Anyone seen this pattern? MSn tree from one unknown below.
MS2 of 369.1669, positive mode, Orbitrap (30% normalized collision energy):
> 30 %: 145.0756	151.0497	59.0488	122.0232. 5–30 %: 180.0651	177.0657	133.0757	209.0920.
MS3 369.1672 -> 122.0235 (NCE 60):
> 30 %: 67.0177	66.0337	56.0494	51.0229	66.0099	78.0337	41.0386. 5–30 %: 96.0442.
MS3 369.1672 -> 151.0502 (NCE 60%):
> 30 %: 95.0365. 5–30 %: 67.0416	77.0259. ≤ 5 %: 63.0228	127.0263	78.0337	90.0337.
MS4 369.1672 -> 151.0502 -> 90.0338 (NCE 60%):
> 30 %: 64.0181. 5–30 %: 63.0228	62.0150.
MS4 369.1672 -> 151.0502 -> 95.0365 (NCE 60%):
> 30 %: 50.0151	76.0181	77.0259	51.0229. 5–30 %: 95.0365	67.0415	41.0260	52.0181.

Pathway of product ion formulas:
C18H21N6O3+ -(C12H17N5O)-> C6H4NO2+
C18H21N6O3+ -(C11H14N4O)-> C7H7N2O2+ -(CH3NO2)-> C6H4N+
C18H21N6O3+ -(C11H14N4O)-> C7H7N2O2+ -(C2H2NO)-> C5H5NO+
1. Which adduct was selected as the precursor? [M+H]+
2. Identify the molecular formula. C18H20N6O3
3. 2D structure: COCCOc1cc(C(=O)NCc2nnnn2-c2ccc(C)cc2)ccn1
